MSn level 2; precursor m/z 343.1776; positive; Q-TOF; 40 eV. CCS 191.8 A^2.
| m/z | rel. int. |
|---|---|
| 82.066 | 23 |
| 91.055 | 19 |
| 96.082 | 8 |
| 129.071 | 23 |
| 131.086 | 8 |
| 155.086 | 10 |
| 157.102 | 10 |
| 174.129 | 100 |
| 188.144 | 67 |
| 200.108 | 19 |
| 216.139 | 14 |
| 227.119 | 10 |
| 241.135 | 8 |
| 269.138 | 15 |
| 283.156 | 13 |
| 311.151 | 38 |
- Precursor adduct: [M+H]+
- Identify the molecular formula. C18H22N4O3
- Report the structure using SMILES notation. COC(=O)c1ncn(CC(=O)N2CCC(Cc3ccccc3)CC2)n1
